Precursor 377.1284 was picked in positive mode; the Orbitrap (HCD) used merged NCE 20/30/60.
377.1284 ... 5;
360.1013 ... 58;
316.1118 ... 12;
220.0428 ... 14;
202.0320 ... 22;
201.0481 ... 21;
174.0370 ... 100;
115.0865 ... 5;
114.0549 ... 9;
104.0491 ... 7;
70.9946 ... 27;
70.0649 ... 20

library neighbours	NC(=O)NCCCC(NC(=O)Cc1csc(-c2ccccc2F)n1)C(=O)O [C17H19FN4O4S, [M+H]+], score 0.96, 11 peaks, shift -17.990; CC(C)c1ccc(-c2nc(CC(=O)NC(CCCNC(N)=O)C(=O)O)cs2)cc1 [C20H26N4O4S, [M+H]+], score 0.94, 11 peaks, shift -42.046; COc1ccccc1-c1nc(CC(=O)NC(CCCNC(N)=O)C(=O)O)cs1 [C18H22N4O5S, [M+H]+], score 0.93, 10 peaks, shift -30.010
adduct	[M+H]+
candidate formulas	C9H22ClFN8O3S (+0.8 ppm), C17H20N4O4S (+1.6 ppm), C11H22F2N4O6S (-4.5 ppm); 63 CHNOPSFCl formulas within 5 ppm
formula	C17H20N4O4S
precursor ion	C17H21N4O4S+
fragments	360.1013 C17H18N3O4S+; 202.0320 C11H8NOS+; 201.0481 C11H9N2S+; 174.0370 C10H8NS+; 70.0649 C4H8N+
smiles	NC(=O)NCCCC(NC(=O)Cc1csc(-c2ccccc2)n1)C(=O)O
